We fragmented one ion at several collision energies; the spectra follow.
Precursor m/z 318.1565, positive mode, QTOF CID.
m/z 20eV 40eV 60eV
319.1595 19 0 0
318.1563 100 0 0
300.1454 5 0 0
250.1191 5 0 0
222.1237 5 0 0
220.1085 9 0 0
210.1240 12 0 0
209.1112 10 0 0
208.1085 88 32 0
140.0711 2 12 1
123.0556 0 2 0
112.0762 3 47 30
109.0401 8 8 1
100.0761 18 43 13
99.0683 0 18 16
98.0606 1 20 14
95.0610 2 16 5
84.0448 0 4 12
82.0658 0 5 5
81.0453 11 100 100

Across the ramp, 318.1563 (C15H20N5O3+) is the base peak at the low end and 81.0453 (C4H5N2+) at the high end.
Give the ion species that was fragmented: [M+H]+
Formula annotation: C15H19N5O3
Compound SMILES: C(C(=O)N1CCOC(C)C1c1nc(C2CC2)no1)n1cccn1
